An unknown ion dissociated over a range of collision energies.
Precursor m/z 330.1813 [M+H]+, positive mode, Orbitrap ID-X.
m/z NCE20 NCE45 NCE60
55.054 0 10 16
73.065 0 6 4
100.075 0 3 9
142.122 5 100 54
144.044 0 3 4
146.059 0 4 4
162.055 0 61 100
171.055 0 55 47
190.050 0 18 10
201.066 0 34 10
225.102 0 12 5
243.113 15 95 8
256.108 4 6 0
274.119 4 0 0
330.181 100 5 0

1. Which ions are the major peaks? 243.113 C14H15N2O2+, 225.102 C14H13N2O+, 201.066 C11H9N2O2+, 171.055 C10H7N2O+, 142.122 C8H16NO+, 55.054 C4H7+
2. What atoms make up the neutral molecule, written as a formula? C18H23N3O3
3. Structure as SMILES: O=C(NCCCCN1CCOCC1)c1cc(=O)c2ccccc2[nH]1
